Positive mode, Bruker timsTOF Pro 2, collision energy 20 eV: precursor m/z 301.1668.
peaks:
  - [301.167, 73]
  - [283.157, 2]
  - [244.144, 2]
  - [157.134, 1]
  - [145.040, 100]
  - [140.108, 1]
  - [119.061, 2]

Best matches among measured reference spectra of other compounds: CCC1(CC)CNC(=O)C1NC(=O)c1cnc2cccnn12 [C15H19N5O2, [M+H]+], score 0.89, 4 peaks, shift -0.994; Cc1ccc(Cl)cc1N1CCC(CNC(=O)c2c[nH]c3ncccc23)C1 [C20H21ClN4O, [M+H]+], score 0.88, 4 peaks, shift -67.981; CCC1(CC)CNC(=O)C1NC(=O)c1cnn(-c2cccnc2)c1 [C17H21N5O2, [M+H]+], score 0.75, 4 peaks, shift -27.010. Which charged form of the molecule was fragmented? [M+H]+. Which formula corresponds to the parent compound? C16H20N4O2. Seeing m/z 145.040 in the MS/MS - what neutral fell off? C8H16N2O. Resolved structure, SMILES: CCC1(CC)CNC(=O)C1NC(=O)c1c[nH]c2ncccc12.
